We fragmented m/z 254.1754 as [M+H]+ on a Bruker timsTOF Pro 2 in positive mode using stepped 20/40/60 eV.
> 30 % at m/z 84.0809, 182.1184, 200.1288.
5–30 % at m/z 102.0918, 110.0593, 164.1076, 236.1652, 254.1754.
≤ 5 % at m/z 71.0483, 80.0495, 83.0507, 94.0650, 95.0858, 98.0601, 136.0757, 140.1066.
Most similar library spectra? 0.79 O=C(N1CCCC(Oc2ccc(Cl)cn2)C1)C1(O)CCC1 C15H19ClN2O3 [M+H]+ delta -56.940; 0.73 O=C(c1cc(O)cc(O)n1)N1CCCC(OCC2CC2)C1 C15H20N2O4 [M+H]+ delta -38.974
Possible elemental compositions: C14H23NO3 (+1.3 ppm), C7H23N7OS (-1.4 ppm), C8H24N5O2P (+5.4 ppm), C7H20FN7O2 (+7.4 ppm), C12H20FN5 (-8.5 ppm); 8 CHNOPSFCl formulas within 10 ppm
What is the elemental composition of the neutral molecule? C14H23NO3
What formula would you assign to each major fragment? 200.1288 C10H18NO3+; 182.1184 C10H16NO2+; 84.0809 C5H10N+
Structural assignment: O=C(N1CCCC(OCC2CC2)C1)C1(O)CCC1
